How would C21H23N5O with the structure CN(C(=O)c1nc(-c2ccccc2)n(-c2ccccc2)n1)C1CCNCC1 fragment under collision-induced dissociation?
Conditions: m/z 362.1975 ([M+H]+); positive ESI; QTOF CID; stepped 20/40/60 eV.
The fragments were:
big peaks (30-100%): [248.0826 279.1250 362.1985]
mid-size peaks (5-30%): [77.0399 84.0819 117.0456 261.1142 331.1565]
Collision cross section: 198.3
